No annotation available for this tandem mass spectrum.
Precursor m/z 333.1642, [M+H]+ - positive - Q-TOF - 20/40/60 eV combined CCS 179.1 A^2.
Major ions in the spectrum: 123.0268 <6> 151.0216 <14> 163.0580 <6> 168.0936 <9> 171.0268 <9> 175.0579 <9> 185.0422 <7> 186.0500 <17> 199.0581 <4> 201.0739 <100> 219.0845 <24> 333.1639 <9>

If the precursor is [M+H]+, then M = 333.1642 - 1.0073 = 332.1569 Da.
Candidates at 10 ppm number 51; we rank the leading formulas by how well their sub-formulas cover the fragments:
C18H24N2O2S +3.2 ppm, 100%
C10H20N8O5 +3.8 ppm, 92%
C12H23F3N2O5 +3.1 ppm, 82%
C9H26FN6O2PS +2.9 ppm, 74%
C13H22F2N6S -7.7 ppm, 27%
C18H24N2O2S (+3.2 ppm, RDBE 8) gives the best fit to the product ions.
Peak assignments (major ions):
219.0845 C13H15OS+, loss of C5H10N2O
201.0739 C13H13S+, loss of C5H12N2O2
186.0500 C12H10S+, loss of C6H15N2O2
185.0422 C12H9S+, loss of C6H16N2O2
175.0579 C11H11S+, loss of C7H14N2O2
171.0268 C11H7S+, loss of C7H18N2O2
151.0216 C8H7OS+, loss of C10H18N2O
In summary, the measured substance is Cc1ccc(SC2CCCC2)c(C(=O)N2CCC(C(N)=O)C2)c1, of composition C18H24N2O2S.
